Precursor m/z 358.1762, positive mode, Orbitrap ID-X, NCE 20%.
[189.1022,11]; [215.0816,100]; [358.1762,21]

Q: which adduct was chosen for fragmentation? [M+H]+
Determine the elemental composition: C19H23N3O4
Best-matching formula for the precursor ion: C19H24N3O4+
Formula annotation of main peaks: 215.0816 C12H11N2O2+, 189.1022 C11H13N2O+
Functional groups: carboxylic acid, amide, methoxy, benzene ring, pyrazole
Please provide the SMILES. COc1ccccc1-c1nn(C)cc1C(=O)NC1CCC(C(=O)O)CC1
